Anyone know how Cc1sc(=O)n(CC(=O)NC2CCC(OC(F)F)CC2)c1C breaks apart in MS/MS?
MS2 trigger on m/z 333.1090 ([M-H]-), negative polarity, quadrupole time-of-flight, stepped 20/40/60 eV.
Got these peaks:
peak_mz	Abund	ion
85.013	0.05
108.046	0.23
140.018	0.33	C6H6NOS-
168.015	0.07
232.133	0.10
265.100	0.62
333.107	1.00	C14H19F2N2O3S-
